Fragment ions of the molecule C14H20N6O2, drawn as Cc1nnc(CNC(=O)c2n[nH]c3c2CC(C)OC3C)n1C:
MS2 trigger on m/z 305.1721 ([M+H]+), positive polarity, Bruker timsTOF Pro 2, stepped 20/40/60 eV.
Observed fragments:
98.073 14 C4H8N3+
110.072 29 C5H8N3+
127.099 31 C5H11N4+
135.056 26 C7H7N2O+
179.082 26 C9H11N2O2+
287.162 3 C14H19N6O+
288.150 3
305.173 100 C14H21N6O2+
